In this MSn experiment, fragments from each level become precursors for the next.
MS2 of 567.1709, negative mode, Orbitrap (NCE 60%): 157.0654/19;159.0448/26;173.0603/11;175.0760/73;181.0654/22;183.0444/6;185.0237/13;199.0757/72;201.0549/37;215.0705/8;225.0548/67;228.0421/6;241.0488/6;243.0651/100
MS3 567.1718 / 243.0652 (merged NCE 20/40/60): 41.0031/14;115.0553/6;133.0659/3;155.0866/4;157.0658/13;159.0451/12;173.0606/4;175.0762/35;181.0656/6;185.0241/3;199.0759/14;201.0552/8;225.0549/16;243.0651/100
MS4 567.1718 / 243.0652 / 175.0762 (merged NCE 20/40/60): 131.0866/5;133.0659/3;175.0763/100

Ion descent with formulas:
C26H31O14-, minus C12H20O10 gives C14H11O4-
Anyone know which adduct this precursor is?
[M-H]-
What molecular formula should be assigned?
C26H32O14
Q: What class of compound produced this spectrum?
Phenylpropanoids and polyketides > Stilbenes > Stilbene glycosides
What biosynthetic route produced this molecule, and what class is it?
Shikimates and Phenylpropanoids / Stilbenoids
Any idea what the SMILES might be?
c1c(C=Cc2ccc(OC3OC(CO)C(O)C(O)C3O)cc2O)cc(O)cc1OC1OC(CO)C(O)C(O)C1O
State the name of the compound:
Mulberroside A
Organisms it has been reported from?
Morus alba, Morus nigra, Morus lhou
